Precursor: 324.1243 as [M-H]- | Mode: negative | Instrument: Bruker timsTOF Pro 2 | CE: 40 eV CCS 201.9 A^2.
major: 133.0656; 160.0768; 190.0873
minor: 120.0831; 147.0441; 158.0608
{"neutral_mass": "325.1314", "precursor_ion": "C19H18NO4-", "fragments": "190.0873 C11H12NO2-, 160.0768 C10H10NO-, 133.0656 C9H9O-", "formula": "C19H19NO4", "rdbe": "11", "groups": "carboxylic acid, amide, benzene ring", "name": "4-{[1-(3,4-dihydro-2H-1-benzopyran-3-yl)-N-methylformamido]methyl}benzoic acid", "smiles": "CN(Cc1ccc(C(=O)O)cc1)C(=O)C1COc2ccccc2C1"}
